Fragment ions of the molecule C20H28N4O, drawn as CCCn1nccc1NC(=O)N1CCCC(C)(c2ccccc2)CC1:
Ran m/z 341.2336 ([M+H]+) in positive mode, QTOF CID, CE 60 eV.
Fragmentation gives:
large, 30-100%: 110.0355 [C4H4N3O+]. medium, 5-30%: 105.0706 [C8H9+], 91.0550 [C7H7+], 82.0407 [C3H4N3+], 117.0704 [C9H9+], 131.0861 [C10H11+], 152.0824 [C7H10N3O+]. small, 0-5%: 115.0547 [C9H7+].
